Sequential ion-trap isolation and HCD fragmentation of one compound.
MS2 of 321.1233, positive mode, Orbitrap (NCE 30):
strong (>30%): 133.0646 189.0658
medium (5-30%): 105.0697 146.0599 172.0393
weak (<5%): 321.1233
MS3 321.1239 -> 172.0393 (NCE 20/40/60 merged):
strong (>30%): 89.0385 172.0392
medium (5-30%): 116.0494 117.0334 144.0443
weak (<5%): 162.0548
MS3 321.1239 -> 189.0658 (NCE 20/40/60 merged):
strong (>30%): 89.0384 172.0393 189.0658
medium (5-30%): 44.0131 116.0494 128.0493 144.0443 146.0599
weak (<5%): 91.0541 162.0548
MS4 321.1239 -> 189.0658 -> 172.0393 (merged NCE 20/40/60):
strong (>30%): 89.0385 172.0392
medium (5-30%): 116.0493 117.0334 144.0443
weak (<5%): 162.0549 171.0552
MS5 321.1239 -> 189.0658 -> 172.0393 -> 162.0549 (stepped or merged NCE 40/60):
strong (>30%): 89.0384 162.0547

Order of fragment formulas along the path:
C19H17N2O3+ -(C9H11NO)-> C10H6NO2+
C19H17N2O3+ -(C9H8O)-> C10H9N2O2+ -(H3N)-> C10H6NO2+
Adduct: [M+H]+
Formula: C19H16N2O3
Smiles: CC1Oc2ccccc2C1NC(=O)c1c[nH]c(=O)c2ccccc12
